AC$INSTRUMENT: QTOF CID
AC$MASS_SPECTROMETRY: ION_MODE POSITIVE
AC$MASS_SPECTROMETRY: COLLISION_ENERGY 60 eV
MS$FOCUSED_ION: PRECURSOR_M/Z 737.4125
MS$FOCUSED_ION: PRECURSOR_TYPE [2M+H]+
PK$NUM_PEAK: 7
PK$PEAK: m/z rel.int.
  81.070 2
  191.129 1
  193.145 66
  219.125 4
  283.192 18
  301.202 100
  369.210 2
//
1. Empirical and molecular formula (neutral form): C18H26F2N4O2
2. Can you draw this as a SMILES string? O=C(C1CCC(OC(F)F)CC1)N1CCC(c2nncn2C2CC2)CC1
